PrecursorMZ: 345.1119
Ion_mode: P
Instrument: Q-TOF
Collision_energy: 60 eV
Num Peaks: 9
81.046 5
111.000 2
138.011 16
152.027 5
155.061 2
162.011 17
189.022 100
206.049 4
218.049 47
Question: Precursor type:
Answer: [M+H]+
Question: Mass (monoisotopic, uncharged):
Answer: 344.1040
Question: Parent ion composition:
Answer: C17H18ClN4O2+
Question: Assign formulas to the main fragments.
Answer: 218.049 C11H9ClN3+, 206.049 C10H9ClN3+, 189.022 C10H6ClN2+, 81.046 C4H5N2+
Question: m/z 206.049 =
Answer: C10H9ClN3+
Question: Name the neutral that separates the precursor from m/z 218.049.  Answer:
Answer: C6H9NO2
Question: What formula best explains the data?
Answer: C17H17ClN4O2
Question: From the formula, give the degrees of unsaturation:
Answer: 11
Question: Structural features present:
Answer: lactam, alcohol, aniline nitrogen, benzene ring, pyrimidine, aryl chloride
Question: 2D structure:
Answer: O=C1NCC(O)CC12CN(c1ccnc(-c3cccc(Cl)c3)n1)C2
